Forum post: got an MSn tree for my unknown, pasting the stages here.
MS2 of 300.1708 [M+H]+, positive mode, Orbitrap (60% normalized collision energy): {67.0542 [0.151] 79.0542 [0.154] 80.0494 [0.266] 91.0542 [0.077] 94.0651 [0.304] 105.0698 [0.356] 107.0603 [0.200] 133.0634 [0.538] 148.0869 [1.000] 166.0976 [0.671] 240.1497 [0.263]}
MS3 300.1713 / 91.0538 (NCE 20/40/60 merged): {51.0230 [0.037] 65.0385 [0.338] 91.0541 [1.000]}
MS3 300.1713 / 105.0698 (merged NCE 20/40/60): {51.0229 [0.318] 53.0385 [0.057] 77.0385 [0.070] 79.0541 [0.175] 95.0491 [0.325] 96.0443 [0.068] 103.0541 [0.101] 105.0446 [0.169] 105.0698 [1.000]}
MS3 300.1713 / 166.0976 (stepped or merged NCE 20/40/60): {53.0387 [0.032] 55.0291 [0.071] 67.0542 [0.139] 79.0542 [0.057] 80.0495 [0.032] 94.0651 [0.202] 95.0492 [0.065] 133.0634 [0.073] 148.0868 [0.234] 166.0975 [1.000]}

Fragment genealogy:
C17H22N3O2+, minus C10H15N3O2 gives C7H7+
C17H22N3O2+, minus C9H13N3O2 gives C8H9+
C17H22N3O2+, minus C9H10O gives C8H12N3O+
{"formula": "C17H21N3O2", "smiles": "COC(=O)C1CCc2nnc(Cc3ccccc3C)n2CC1"}
